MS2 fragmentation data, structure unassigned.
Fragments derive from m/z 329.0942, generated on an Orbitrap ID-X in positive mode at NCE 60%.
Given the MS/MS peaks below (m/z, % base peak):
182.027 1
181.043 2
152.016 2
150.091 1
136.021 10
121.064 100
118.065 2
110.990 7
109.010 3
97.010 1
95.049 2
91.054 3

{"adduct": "[M+H]+", "formula": "C17H16N2O3S", "smiles": "COc1ccc(CC(=O)NCc2cc(-c3cccs3)on2)cc1"}
